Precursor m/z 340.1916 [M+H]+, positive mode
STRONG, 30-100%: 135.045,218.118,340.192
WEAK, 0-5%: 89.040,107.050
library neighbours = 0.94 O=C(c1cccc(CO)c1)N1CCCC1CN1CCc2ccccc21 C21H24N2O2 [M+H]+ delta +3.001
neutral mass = 339.1834
candidate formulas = C13H27ClFN5O2 (+1.7 ppm), C21H25NO3 (+2.6 ppm), C11H29N7OS2 (-9.4 ppm); 31 CHNOPSFCl formulas within 10 ppm
formula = C21H25NO3
fragments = 218.118 C13H16NO2+; 135.045 C8H7O2+
smiles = Cc1cccc(C)c1OC1CCN(C(=O)c2cccc(CO)c2)CC1
instrument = Bruker timsTOF Pro 2
collision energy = 20 eV
ccs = 189.1
